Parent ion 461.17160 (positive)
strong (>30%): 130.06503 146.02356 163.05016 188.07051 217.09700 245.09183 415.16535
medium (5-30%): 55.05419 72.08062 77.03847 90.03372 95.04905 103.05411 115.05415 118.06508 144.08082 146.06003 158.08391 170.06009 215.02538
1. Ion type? [M+H]+
2. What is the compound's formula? C26H24N2O6
3. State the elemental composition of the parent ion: C26H25N2O6+
4. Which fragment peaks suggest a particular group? 130.06503 = indolylmethyl (quinolinium), 77.03847 = phenyl
5. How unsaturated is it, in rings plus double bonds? 16
6. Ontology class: Organic acids and derivatives > Carboxylic acids and derivatives
7. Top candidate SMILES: O=C(COc1ccc2c3c(c(=O)oc2c1)CCCC3)NC(Cc1c[nH]c2ccccc12)C(=O)O
8. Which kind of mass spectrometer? Orbitrap ID-X, MSn scans merged into one pseudo-MS2
9. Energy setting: merged NCE 20/30/40/60
